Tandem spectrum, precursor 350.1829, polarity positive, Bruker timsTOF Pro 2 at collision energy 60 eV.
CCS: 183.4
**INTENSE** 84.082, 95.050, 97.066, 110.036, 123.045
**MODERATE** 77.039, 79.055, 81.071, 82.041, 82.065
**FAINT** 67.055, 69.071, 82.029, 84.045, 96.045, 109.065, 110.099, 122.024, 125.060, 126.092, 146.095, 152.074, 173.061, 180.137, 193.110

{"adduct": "[M+H]+", "formula": "C16H23N5O4", "fragments": "123.045 C7H7O2+, 110.036 C4H4N3O+, 97.066 C6H9O+, 95.050 C6H7O+, 84.082 C5H10N+, 82.041 C3H4N3+, 81.071 C6H9+, 79.055 C6H7+", "diagnostic_ions": "84.082 = tetrahydropyridinium (piperidine type)", "groups": "carboxylic acid; amide; piperidine; imidazole", "smiles": "CC1(C)CC1(C(=O)O)C(=O)N1CCC(n2cnc(C(N)=O)c2N)CC1"}
